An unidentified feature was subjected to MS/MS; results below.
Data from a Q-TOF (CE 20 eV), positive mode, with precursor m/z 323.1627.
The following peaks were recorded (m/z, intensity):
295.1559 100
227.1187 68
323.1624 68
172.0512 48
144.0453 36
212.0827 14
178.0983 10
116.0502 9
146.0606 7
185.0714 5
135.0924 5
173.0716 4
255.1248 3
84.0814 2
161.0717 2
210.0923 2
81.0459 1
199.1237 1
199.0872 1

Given [M+H]+, one obtains M = 323.1627 - 1.0073 = 322.1554 Da.
Formula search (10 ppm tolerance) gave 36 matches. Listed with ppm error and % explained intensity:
C14H19FN6O2 +0.2 ppm, 63%
C15H23N4O2P -1.4 ppm, 62%
C9H20ClFN10 +2.9 ppm, 97%
C17H18N6O +3.8 ppm, 100%
C9H22N8O3S +5.8 ppm, 64%
C17H18N6O (+3.8 ppm, RDBE 12) gives the best fit to the product ions.
Annotated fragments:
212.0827 C12H10N3O+, loss of C5H9N3
178.0983 C9H12N3O+, loss of C8H7N3
172.0512 C9H6N3O+, loss of C8H13N3
144.0453 C9H6NO+, loss of C8H13N5
116.0502 C8H6N+, loss of C9H13N5O
Answer: 3-(1H-pyrazol-1-yl)-1-[2-(1H-1,2,3-triazol-1-yl)benzoyl]piperidine; C17H18N6O; O=C(c1ccccc1-n1ccnn1)N1CCCC(n2cccn2)C1
